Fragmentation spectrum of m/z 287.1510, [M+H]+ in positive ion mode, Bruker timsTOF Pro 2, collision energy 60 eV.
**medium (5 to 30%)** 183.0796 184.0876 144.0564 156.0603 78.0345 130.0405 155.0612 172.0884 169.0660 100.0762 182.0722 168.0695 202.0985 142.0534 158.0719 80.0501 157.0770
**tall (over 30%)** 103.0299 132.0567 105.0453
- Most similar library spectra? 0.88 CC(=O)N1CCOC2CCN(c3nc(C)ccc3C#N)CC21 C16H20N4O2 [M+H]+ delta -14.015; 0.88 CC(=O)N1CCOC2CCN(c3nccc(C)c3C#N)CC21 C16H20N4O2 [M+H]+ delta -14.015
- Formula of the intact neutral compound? C15H18N4O2
- Precursor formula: C15H19N4O2+
- Fingerprint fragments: 100.0762 = methylene-morpholinium
- Which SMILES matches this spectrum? N1(c2ncccc2C#N)CCC2OCCN(C(C)=O)C2C1
- Assigned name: 2-{4-acetyl-octahydro-2H-pyrido[4,3-b][1,4]oxazin-6-yl}pyridine-3-carbonitrile
